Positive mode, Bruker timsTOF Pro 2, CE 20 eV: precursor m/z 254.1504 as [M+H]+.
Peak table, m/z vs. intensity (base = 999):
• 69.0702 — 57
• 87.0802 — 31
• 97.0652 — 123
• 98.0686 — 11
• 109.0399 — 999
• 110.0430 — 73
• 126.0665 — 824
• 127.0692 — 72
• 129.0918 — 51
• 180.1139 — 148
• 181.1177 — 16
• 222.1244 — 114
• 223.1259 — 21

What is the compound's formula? C12H19N3O3. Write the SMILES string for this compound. CCC(C)(CC(=O)OC)NC(=O)c1cc(C)n[nH]1.
